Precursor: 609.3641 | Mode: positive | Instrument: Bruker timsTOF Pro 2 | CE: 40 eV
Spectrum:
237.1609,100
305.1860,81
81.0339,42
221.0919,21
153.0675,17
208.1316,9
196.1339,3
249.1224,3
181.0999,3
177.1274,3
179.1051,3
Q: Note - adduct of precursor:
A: [2M+H]+
Q: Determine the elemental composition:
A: C17H24N2O3
Q: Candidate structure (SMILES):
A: CC1(C)CN(C(=O)C2CC(=O)N(Cc3ccco3)C2)C1(C)C
